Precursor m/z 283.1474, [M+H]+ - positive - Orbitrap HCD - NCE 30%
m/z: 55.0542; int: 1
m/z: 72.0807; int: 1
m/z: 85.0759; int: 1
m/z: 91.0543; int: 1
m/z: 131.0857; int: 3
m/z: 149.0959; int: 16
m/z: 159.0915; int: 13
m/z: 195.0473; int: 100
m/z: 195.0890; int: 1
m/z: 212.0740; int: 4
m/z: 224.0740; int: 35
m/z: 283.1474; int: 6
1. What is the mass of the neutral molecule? 282.1402
2. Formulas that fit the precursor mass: C14H22N2O2S (-0.3 ppm), C12H24FO4P (+1.8 ppm), C14H19F5 (-2.0 ppm), C7H22N8S2 (-2.7 ppm), C9H23ClN6S (+2.8 ppm); 10 CHNOPSFCl formulas within 5 ppm
3. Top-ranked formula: C14H22N2O2S
4. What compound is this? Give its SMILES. CC(N)CCNS(=O)(=O)c1ccc2c(c1)CCCC2
